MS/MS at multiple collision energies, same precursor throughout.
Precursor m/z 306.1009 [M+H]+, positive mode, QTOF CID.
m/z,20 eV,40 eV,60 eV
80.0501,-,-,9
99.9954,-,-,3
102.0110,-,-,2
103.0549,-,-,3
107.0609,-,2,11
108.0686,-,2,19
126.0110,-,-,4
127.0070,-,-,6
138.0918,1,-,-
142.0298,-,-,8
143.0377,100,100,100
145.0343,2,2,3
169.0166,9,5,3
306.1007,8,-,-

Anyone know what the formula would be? C15H16ClN3O2. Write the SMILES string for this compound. Cc1nccc(NC(=O)NC(CO)c2ccccc2)c1Cl.
